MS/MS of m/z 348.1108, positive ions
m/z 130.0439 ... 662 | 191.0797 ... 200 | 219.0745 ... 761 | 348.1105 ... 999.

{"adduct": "[M+H]+", "formula": "C13H16F3N5OS", "smiles": "CCc1nnc(NC(=O)Cc2c(C)nn(CC(F)(F)F)c2C)s1", "instrument": "Bruker timsTOF Pro 2", "collision_energy": "20 eV", "ccs": "177.8"}
